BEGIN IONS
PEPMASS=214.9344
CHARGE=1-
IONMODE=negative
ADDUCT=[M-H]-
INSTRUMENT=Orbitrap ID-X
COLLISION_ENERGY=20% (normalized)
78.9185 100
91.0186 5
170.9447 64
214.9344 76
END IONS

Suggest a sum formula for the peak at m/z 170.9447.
C6H4BrO-
What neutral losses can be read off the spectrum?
CO2 (carbon dioxide) to 170.9447
Which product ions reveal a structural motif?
78.9185 = bromide
What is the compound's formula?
C7H5BrO3
Rings/DBs:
5
Chemical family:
Benzene and substituted derivatives / Benzoic acids and derivatives
Which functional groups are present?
carboxylic acid, phenol, benzene ring, aryl bromide
Deduced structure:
O=C(O)c1ccc(Br)c(O)c1
Putative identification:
4-Bromo-3-hydroxybenzoic acid
